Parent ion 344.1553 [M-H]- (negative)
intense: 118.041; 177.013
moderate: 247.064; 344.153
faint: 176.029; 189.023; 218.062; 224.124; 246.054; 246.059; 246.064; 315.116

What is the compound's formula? C17H23N5OS
Product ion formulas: 315.116 C15H17N5OS-; 247.064 C11H11N4OS-; 246.059 C11H10N4OS-; 177.013 C8H5N2OS-
Report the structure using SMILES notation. CCN1CCC(N(CC)C(=O)c2csc(Nc3ccccn3)n2)C1
Which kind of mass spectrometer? Bruker timsTOF Pro 2
Energy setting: 40 eV
Collision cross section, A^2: 190.4
